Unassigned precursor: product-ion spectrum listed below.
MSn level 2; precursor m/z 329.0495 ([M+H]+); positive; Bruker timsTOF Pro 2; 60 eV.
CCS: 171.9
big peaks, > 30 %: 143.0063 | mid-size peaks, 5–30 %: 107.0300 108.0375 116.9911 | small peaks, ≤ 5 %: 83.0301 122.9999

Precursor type [M+H]+; M(neutral) = 329.0495 - 1.0073 = 328.0422 Da.
Of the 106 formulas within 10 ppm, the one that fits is C17H10ClFN2O2 (+2.3 ppm, RDBE 13).
Identify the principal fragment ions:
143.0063 C7H5ClF+, loss of C10H6N2O2
108.0375 C7H5F+, loss of C10H6ClN2O2
107.0300 C7H4F+, loss of C10H7ClN2O2
Explained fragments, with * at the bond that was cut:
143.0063 *Cc1ccc(F)cc1Cl
108.0375 *Cc1ccc(F)cc1*
107.0300 *Cc1ccc(F)cc1*
Final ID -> O=c1c2oc3ccccc3c2ncn1Cc1ccc(F)cc1Cl | C17H10ClFN2O2
